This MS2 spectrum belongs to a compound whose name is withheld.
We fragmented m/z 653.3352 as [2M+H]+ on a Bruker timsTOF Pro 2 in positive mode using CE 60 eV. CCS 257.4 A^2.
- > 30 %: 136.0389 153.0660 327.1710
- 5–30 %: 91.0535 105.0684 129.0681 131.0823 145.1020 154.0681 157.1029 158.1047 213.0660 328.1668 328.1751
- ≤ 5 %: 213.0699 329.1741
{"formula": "C19H22N2O3", "smiles": "Cn1ccc(C(=O)NCC2(c3ccccc3)CCOCC2)cc1=O"}
